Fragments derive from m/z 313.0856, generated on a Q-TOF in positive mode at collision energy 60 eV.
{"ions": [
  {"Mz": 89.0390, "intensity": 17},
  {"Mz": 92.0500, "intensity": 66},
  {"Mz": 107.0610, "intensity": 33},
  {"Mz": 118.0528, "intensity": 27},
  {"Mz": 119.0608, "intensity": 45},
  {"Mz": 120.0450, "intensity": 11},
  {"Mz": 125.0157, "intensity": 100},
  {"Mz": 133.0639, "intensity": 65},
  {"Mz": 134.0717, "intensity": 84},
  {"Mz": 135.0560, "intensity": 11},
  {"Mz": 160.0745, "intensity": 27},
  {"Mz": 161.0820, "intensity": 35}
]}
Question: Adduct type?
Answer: [M+H]+
Question: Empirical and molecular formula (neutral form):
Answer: C16H13ClN4O
Question: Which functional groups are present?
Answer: amide, benzene ring, aryl chloride
Question: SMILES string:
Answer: O=C(Cc1cccc(Cl)c1)Nc1ccc(-c2nnc[nH]2)cc1
